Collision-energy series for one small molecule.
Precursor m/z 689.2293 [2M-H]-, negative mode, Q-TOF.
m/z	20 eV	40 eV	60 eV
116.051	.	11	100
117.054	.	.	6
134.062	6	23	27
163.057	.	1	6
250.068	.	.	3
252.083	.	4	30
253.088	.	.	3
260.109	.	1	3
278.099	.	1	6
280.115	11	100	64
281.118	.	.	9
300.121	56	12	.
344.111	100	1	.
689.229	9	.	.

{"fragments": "344.111 C19H16F2NO3-, 300.121 C18H16F2NO-, 280.115 C18H15FNO-, 252.083 C16H11FNO-", "formula": "C19H17F2NO3", "smiles": "c1ccc(C(=O)NC2(c3c(F)cccc3F)CCC2)cc1CC(=O)O"}
